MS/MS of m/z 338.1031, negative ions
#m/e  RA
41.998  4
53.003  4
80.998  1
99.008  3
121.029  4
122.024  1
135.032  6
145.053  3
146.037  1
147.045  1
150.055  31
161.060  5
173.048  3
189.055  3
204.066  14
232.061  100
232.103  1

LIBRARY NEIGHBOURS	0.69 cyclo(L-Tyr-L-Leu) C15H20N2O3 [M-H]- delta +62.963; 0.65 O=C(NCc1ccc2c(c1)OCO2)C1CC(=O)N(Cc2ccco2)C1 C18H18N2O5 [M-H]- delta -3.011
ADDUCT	[M-H]-
FORMULA	C19H17NO5
FRAGMENTS	232.061 C12H10NO4-; 204.066 C11H10NO3-; 161.060 C10H9O2-; 150.055 C8H8NO2-; 135.032 C7H5NO2-; 121.029 C7H5O2-; 53.003 C3HO-; 41.998 CNO-
SMILES	c1cc(C(=O)OC)ccc1NC(=O)C1CC(=O)OC1c1ccccc1
INSTRUMENT	Orbitrap ID-X
COLLISION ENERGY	merged NCE 15/20/60
